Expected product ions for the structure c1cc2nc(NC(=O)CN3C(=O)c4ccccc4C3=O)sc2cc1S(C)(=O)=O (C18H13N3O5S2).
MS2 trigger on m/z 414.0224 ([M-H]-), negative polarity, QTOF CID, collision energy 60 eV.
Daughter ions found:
148.0101 : 100 = C7H4N2S-
146.0249 : 27 = C8H4NO2-
226.9965 : 20
162.9963 : 4
211.9720 : 4 = C7H4N2O2S2-
164.0045 : 3
120.9991 : 3
CCS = 200.1
